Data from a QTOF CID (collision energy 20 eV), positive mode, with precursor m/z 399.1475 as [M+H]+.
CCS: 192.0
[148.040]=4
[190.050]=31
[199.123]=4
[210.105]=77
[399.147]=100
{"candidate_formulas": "C22H23ClN2O3 (+1.3 ppm), C12H21ClF6N6 (-4.6 ppm), C15H20ClFN8O2 (+5.1 ppm); 151 CHNOPSFCl formulas within 10 ppm", "formula": "C22H23ClN2O3", "precursor_ion": "C22H24ClN2O3+", "rdbe": "12", "smiles": "CC1(c2cccc(Cl)c2)CCN(C(=O)CC2Oc3ccccc3NC2=O)CC1"}
